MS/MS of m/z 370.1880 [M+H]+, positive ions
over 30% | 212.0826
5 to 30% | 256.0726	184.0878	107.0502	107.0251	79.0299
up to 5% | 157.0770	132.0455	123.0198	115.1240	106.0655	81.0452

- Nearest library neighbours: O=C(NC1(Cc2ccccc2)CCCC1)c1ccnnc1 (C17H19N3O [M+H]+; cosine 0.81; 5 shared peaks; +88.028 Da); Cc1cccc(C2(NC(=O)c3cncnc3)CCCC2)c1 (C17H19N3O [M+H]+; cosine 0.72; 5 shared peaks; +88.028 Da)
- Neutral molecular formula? C19H23N5O3
- Structural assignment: CCN1CCN(Cc2ccc(NC(=O)c3cnc(C(=O)O)cn3)cc2)CC1
- MS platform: Bruker timsTOF Pro 2
- Energy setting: 40 eV
- Collision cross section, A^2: 202.9
